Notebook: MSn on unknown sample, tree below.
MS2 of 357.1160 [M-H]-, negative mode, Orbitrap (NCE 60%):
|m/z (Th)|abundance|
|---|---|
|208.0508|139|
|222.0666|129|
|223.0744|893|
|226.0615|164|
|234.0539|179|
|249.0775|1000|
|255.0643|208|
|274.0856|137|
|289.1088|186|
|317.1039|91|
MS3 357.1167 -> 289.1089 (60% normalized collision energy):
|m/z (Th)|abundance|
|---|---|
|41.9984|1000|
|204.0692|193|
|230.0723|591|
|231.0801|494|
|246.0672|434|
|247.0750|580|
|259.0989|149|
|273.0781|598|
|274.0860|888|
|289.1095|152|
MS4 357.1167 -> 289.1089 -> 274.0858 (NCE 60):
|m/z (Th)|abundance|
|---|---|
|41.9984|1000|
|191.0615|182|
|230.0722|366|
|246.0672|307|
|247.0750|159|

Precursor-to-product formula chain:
C18H15F2N4O2- -(CH2F2O)-> C17H13N4O- -(CH3)-> C16H10N4O-
Which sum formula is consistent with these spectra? C18H16F2N4O2. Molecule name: N-[1-(difluoromethyl)cyclopropyl]-3-{1-methyl-2-oxo-1H,2H,3H-imidazo[4,5-b]pyridin-6-yl}benzamide. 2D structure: Cn1c(=O)[nH]c2ncc(-c3cccc(C(=O)NC4(C(F)F)CC4)c3)cc21.
